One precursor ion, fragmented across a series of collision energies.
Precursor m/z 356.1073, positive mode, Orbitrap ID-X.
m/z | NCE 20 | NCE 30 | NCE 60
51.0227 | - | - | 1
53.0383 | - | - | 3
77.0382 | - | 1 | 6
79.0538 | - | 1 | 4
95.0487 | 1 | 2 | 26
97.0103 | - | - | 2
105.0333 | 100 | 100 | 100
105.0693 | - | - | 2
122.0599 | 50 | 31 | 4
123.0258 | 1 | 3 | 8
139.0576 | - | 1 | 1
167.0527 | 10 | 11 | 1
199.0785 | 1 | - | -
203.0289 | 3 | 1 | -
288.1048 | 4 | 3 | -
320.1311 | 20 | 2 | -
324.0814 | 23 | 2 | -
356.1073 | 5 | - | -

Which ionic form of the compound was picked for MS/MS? [M+H]+
Top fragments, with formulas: 324.0814 C16H19ClNO2S+; 320.1311 C17H22NO3S+; 167.0527 C9H11OS+; 122.0599 C7H8NO+; 105.0333 C7H5O+; 95.0487 C6H7O+
Which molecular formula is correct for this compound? C17H22ClNO3S
Top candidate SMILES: COC(=O)CCCCC1SCC(NC(=O)c2ccccc2)C1Cl
What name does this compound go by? methyl 5-(4-benzamido-3-chlorothiolan-2-yl)pentanoate
